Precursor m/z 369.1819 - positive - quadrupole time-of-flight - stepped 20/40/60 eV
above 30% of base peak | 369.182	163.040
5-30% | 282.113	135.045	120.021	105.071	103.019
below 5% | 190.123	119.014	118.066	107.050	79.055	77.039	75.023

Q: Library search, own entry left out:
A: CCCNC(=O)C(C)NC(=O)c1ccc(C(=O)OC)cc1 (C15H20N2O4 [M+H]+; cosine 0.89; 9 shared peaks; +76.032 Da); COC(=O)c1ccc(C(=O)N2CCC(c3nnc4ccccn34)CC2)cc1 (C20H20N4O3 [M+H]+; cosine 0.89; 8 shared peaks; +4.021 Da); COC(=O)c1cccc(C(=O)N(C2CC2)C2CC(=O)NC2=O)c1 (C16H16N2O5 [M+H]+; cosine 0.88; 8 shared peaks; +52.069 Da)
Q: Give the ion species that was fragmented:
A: [M+H]+
Q: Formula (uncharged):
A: C21H24N2O4
Q: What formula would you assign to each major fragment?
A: 282.113 C17H16NO3+; 163.040 C9H7O3+; 135.045 C8H7O2+; 120.021 C7H4O2+; 118.066 C8H8N+; 105.071 C8H9+; 103.019 C7H3O+; 77.039 C6H5+
Q: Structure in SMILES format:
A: c1cccc(CNC(=O)c2ccc(C(=O)OC)cc2)c1CN1CCOCC1
